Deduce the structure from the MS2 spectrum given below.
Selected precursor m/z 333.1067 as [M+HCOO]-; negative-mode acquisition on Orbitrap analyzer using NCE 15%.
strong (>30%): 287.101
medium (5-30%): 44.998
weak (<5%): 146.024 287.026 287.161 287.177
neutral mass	288.1086
fragments	287.101 C13H14F3N2O2-
formula	C13H15F3N2O2
groups	amide; pyridine; trifluoromethyl
smiles	O=C(NCC1CCCOC1)c1ccc(C(F)(F)F)nc1
